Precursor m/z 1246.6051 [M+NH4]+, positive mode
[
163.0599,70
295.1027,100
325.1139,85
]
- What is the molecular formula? C56H92O29
- Precursor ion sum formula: C56H96NO29+
- Label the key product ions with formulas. 325.1139 C12H21O10+, 295.1027 C11H19O9+, 163.0599 C6H11O5+
- Neutral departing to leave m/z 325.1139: C44H75NO19
- State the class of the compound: Steroidal glycosides
- Please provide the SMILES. OC1C(O)C(OC2CC3CCC4C(CCC5(C)C4C(O)C4OC6(CCC(C)CO6)C(C)C45)C3(C)CC2O)OC(CO)C1OC1OC(CO)C(O)C(OC2OCC(O)C(O)C2O)C1OC1OC(CO)C(O)C(OC2OC(CO)C(O)C(O)C2O)C1O
- Molecule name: Digitonin
- Source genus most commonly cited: Digitalis
- Which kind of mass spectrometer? Orbitrap ID-X
- Which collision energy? NCE 15
